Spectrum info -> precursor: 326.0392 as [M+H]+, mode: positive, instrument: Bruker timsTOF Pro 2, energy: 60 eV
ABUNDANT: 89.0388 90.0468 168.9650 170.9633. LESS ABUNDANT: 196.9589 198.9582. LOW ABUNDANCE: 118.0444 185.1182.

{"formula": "C14H16BrNO3", "smiles": "Cc1ccc(C(=O)N(C)C2CC(C(=O)O)C2)c(Br)c1"}
